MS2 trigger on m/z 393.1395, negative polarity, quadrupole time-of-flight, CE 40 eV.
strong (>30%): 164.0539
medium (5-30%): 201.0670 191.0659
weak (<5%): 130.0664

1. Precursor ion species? [M-H]-
2. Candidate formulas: C21H28ClO3P (+0.8 ppm), C21H22N4O2S (+1.1 ppm), C17H31Cl2F3S (-2.0 ppm), C13H18F4N8O2 (-5.3 ppm); 143 CHNOPSFCl formulas within 10 ppm
3. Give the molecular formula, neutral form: C21H22N4O2S
4. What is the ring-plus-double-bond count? 13
5. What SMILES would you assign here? N#Cc1c(NC(=O)CN2c3ccccc3CC2C(N)=O)sc2c1CCCCC2
